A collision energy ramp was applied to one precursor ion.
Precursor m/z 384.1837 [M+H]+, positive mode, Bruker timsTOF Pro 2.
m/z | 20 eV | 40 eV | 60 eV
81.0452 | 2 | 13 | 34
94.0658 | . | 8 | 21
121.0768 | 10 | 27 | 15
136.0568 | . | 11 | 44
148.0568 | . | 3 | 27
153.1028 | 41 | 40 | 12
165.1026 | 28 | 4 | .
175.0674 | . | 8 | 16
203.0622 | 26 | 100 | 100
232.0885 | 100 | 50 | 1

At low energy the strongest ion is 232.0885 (C12H11FN3O+), but at high energy 203.0622 (C11H8FN2O+) outgrows it.
1. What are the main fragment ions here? 232.0885 C12H11FN3O+, 203.0622 C11H8FN2O+, 175.0674 C10H8FN2+, 165.1026 C9H13N2O+, 153.1028 C8H13N2O+, 81.0452 C4H5N2+
2. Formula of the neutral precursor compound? C20H22FN5O2
3. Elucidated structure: Cc1c(C(=O)NCC2CCCOC2c2cn[nH]c2)cnn1-c1ccc(F)cc1
